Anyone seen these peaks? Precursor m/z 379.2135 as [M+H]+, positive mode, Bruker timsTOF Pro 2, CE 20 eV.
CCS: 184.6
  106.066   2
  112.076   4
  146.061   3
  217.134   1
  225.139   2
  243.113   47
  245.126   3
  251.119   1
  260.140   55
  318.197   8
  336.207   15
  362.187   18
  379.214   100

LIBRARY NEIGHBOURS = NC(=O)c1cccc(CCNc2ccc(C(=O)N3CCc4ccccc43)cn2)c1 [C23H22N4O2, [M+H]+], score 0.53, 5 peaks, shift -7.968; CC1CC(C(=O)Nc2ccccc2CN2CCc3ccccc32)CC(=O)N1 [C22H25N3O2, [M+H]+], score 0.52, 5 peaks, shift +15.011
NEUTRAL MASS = 378.2056
FORMULA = C22H26N4O2
GROUPS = amide; aniline nitrogen; urea; benzene ring; piperidine
NAME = N4-{2-[(2,3-dihydro-1H-indol-1-yl)methyl]phenyl}piperidine-1,4-dicarboxamide
SMILES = NC(=O)N1CCC(C(=O)Nc2ccccc2CN2CCc3ccccc32)CC1
